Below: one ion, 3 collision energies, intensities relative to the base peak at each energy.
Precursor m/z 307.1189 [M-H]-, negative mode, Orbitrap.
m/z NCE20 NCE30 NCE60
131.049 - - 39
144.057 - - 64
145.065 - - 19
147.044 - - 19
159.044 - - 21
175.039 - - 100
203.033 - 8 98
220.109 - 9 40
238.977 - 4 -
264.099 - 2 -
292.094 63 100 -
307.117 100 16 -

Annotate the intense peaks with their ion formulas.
292.094 C15H16O6-, 220.109 C13H16O3-, 203.033 C11H7O4-, 175.039 C10H7O3-, 159.044 C10H7O2-, 147.044 C9H7O2-, 145.065 C10H9O-, 144.057 C10H8O-
Neutral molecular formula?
C16H20O6
Can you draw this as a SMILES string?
COCCOCCc1c(C)c2cc(OC)c(O)cc2oc1=O
